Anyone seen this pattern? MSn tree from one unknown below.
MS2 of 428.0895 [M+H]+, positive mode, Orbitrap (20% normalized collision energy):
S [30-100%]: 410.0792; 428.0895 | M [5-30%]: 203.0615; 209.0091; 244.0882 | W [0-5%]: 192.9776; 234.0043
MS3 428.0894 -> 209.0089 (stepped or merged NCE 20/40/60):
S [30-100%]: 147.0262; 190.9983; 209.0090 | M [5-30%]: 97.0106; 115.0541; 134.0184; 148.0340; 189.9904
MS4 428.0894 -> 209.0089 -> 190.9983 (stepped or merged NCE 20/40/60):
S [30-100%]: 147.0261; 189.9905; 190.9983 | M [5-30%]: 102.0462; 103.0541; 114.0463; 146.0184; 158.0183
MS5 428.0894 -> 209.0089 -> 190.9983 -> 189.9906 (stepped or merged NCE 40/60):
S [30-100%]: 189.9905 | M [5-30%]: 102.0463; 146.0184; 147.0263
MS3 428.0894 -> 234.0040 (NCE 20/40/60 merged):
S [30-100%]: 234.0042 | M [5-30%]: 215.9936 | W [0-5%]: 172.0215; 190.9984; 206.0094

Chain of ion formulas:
C21H19FN3O2S2+ -(C11H10FN3O)-> C10H9OS2+ -(H2O)-> C10H7S2+ -(H)-> C10H6S2+
C21H19FN3O2S2+ -(C10H11FN2O)-> C11H8NOS2+
FORMULA: C21H18FN3O2S2
SMILES: Cn1nc(-c2ccc(F)cc2)cc1C(=O)NCC(O)c1ccc(-c2cccs2)s1
